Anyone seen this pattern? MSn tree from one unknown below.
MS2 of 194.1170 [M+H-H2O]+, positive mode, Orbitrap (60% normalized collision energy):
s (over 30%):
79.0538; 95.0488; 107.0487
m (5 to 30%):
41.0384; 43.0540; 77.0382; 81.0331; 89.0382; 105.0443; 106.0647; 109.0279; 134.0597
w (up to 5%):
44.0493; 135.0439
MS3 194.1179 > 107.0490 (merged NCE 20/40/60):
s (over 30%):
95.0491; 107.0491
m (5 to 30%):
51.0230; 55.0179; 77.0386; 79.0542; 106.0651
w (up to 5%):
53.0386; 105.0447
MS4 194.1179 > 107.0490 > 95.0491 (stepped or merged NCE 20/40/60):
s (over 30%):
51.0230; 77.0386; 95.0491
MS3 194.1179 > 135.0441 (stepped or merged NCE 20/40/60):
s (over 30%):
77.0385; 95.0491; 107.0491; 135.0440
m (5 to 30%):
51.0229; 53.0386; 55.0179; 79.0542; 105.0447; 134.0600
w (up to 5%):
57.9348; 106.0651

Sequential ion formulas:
C11H16NO2+ -(C4H9NO)-> C7H7O+ -(C)-> C6H7O+
C11H16NO2+ -(C3H9N)-> C8H7O2+
So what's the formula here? C11H17NO3. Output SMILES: CC(C)NCC(O)c1ccc(O)c(O)c1. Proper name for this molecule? Isoproterenol.
